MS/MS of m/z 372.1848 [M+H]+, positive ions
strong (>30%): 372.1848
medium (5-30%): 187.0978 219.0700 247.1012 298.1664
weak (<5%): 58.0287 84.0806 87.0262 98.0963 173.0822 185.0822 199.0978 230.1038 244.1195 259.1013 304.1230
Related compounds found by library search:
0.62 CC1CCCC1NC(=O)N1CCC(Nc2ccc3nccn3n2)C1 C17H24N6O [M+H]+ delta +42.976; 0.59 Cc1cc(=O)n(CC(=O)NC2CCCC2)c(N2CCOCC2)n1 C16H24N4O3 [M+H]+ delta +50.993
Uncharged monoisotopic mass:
371.1780
So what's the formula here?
C19H25N5OS
What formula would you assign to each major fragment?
247.1012 C12H15N4S+; 219.0700 C10H11N4S+; 187.0978 C10H11N4+
Predicted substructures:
amide; thioether; pyridine; imidazole
Give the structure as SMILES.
O=C(Cn1ccnc1-c1ccnc(N2CCSCC2)c1)NC1CCCC1
Instrument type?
Orbitrap ID-X, MSn scans merged into one pseudo-MS2
Collision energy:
merged NCE 20/40/60
